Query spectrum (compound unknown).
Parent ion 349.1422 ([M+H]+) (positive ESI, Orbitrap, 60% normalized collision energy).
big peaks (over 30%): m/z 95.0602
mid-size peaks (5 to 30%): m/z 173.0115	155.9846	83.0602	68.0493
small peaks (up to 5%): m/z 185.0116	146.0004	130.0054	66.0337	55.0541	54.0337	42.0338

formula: C17H21ClN4O2
smiles: Cc1[nH]ncc1CNC(=O)c1cnc(OC2CCCCC2)c(Cl)c1
name: 5-chloro-6-(cyclohexyloxy)-N-[(3-methyl-1H-pyrazol-4-yl)methyl]pyridine-3-carboxamide
